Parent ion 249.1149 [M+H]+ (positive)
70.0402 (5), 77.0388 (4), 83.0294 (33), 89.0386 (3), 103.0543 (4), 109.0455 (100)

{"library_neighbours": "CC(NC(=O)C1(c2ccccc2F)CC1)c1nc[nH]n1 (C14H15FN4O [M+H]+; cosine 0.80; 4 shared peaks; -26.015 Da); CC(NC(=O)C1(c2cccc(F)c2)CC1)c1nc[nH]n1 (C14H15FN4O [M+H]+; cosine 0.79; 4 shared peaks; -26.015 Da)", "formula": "C12H13FN4O", "precursor_ion": "C12H14FN4O+", "groups": "amide; benzene ring; aryl fluoride", "smiles": "CC(C(=O)NCc1ccccc1F)n1cncn1", "name": "N-[(2-fluorophenyl)methyl]-2-(1H-1,2,4-triazol-1-yl)propanamide", "instrument": "Bruker timsTOF Pro 2", "collision_energy": "60 eV", "ccs": "159.2"}
